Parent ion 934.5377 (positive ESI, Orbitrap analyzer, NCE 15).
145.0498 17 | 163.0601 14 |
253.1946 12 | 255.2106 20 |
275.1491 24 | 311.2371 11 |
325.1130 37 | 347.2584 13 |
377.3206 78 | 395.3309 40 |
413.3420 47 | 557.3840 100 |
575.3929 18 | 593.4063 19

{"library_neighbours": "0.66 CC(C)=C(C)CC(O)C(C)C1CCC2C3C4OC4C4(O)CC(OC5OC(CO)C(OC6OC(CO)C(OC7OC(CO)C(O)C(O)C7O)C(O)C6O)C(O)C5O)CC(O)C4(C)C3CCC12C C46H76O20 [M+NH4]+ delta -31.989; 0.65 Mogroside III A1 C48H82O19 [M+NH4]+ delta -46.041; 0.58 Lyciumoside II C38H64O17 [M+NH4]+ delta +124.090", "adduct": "[M+NH4]+", "formula": "C46H76O18", "fragments": "557.3840 C34H53O6+; 325.1130 C12H21O10+; 275.1491 C13H23O6+", "class": "Steroids and steroid derivatives / Steroidal glycosides", "smiles": "CC(C)=C(C)CC(OC1OC(CO)C(O)C(O)C1O)C(C)C1CCC2C3CC=C4CC(OC5OC(COC6OC(CO)C(O)C(O)C6O)C(O)C(O)C5O)CC(O)C4(C)C3CCC12C", "name": "challenge-130"}
